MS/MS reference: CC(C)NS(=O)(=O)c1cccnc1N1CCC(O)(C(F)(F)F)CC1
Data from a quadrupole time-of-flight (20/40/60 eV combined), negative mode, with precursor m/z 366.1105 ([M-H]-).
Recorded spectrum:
68.995/4 = CF3-;93.045/9 = C5H5N2-;157.007/2 = C5H5N2O2S-;172.018/6 = C5H6N3O2S-;214.066/97 = C8H12N3O2S-;226.064/2;296.107/16 = C13H18N3O3S-;366.111/100 = C14H19F3N3O3S-
Collision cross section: 179.7
